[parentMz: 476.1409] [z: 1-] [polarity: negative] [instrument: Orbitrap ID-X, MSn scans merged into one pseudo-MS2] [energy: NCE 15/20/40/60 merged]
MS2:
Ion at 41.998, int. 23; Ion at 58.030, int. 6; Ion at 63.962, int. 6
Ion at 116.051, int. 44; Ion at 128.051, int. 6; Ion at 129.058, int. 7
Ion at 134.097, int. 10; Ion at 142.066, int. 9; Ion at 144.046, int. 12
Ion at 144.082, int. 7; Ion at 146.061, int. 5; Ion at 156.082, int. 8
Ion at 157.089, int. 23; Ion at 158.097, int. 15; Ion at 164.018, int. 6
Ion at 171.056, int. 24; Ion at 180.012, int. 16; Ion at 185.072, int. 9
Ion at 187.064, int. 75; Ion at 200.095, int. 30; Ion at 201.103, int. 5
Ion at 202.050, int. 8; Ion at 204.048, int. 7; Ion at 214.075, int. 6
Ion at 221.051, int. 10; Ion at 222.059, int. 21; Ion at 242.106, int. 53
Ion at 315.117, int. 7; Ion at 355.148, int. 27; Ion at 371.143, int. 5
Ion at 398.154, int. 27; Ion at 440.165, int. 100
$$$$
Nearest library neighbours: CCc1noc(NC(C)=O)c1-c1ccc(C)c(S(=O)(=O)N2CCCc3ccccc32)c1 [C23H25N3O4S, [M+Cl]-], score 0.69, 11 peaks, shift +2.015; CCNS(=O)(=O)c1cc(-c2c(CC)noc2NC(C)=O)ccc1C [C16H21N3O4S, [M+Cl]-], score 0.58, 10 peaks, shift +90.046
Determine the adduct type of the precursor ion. [M+Cl]-
MolecularFormula: C23H27N3O4S
Mass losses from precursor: ClH (hydrogen chloride) to 440.165
Which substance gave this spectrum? N-(3-ETHYL-4-{4-METHYL-3-[(2,4,6-TRIMETHYLPHENYL)SULFAMOYL]PHENYL}-1,2-OXAZOL-5-YL)ACETAMIDE
What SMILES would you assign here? CCc1noc(NC(C)=O)c1-c1ccc(C)c(S(=O)(=O)Nc2c(C)cc(C)cc2C)c1
